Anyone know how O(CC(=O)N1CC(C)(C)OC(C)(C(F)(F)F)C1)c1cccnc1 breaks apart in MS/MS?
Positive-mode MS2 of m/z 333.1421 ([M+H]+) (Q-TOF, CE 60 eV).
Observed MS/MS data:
80.050 (16), 84.082 (9, C5H10N+), 89.021 (9, C4H3F2+), 91.036 (42, C4H5F2+), 96.045 (15, C5H6NO+), 106.048 (8, C4H6F2N+), 108.045 (37), 109.026 (10, C4H4F3+), 118.047 (18, C5H6F2N+), 126.053 (13, C4H7F3N+), 136.040 (22, C7H6NO2+), 138.053 (53, C5H7F3N+), 152.068 (43, C6H9F3N+), 180.100 (19, C8H13F3N+), 196.094 (7, C8H13F3NO+), 210.111 (100, C9H15F3NO+)
